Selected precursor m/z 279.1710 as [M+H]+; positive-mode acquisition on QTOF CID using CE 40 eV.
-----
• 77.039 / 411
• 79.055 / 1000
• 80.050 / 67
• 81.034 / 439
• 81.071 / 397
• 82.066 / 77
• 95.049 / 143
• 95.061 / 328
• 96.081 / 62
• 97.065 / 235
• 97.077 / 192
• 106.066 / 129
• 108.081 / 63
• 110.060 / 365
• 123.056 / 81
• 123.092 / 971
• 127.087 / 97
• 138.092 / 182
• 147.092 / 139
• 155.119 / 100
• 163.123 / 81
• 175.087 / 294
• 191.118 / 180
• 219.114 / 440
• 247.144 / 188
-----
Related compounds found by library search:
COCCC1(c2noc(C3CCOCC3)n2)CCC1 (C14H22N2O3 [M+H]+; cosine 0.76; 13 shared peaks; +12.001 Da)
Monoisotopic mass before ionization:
278.1630
Composition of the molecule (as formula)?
C15H22N2O3
For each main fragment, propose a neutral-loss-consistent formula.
219.114 C12H15N2O2+; 175.087 C10H11N2O+; 123.092 C7H11N2+; 95.061 C5H7N2+; 81.071 C6H9+; 81.034 C5H5O+; 79.055 C6H7+; 77.039 C6H5+
Translate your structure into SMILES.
COCCC1(c2noc(C3CC4CCC3O4)n2)CCC1
